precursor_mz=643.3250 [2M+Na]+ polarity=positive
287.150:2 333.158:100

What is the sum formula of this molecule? C19H22N2O2. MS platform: Bruker timsTOF Pro 2. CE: 40 eV. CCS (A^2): 248.6.
